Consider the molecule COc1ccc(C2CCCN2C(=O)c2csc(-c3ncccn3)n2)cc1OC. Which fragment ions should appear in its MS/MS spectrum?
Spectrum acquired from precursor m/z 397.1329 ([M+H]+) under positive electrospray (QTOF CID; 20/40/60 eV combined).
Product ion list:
145.065, 14
159.081, 9
160.089, 36
161.060, 7
162.013, 22
176.085, 8
190.008, 98
191.107, 69
259.065, 100
397.134, 26
